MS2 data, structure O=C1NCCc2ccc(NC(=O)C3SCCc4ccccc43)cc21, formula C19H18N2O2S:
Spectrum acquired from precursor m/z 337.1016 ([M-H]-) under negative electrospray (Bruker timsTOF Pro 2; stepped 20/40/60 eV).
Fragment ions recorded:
115.055[8] / 132.045[5] / 149.043[75] / 161.073[6] / 187.051[100] / 337.101[42]
Collision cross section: 187.1
